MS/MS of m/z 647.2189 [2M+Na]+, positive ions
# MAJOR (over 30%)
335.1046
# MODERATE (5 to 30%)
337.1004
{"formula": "C14H20N2O4S", "precursor_ion": "C28H40N4NaO8S2+", "instrument": "Bruker timsTOF Pro 2", "collision_energy": "stepped 20/40/60 eV", "ccs": "225.1"}
